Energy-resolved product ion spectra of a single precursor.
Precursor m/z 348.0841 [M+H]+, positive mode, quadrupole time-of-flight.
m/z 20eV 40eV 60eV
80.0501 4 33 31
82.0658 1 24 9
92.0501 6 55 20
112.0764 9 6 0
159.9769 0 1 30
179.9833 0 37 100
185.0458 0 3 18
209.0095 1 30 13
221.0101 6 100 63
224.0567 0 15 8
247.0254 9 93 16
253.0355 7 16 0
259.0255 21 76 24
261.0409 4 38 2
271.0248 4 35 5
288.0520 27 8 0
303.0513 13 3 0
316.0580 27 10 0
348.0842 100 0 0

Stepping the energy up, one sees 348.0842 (C13H14ClF3N5O+) lose its lead to 179.9833 (C6H2ClF3N+).
Assign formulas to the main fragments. 316.0580 C12H10ClF3N5+; 261.0409 C11H9ClF3N2+; 259.0255 C11H7ClF3N2+; 253.0355 C9H9ClF3N2O+; 247.0254 C10H7ClF3N2+; 224.0567 C11H6N5O+; 221.0101 C8H5ClF3N2+; 209.0095 C7H5ClF3N2+. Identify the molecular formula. C13H13ClF3N5O. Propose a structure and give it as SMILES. c1(C2CN(c3ncc(C(F)(F)F)cc3Cl)CC2OC)c[nH]nn1.
